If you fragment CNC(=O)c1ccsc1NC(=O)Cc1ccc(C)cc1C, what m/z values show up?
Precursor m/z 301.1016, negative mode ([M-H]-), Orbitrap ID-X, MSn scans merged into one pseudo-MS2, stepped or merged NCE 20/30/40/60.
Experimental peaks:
abundant: 106.0172 121.0406 155.0277 [C6H7N2OS-]. less abundant: 93.0458 145.0658 [C10H9O-] 301.1003 [C16H17N2O2S-]. low abundance: 50.0035 128.0175 [C5H6NOS-].
